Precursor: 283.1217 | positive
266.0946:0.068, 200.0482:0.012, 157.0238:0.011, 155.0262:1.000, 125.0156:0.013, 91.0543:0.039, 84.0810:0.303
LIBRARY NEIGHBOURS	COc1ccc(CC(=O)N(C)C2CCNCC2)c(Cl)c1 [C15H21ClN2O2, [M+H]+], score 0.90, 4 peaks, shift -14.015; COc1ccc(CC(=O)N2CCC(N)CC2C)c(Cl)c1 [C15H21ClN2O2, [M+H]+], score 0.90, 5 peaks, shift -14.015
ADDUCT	[M+H]+
NEUTRAL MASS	282.1135
FORMULA	C14H19ClN2O2
NEUTRAL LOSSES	H3N (ammonia) to 266.0946
DIAGNOSTIC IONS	91.0543 = benzyl/tropylium
GROUPS	amide; methoxy; primary amine; benzene ring; pyrrolidine; aryl chloride
SMILES	COc1ccc(CC(=O)N2CCCC2CN)c(Cl)c1
INSTRUMENT	Bruker timsTOF Pro 2
COLLISION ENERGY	40 eV
CCS	167.1
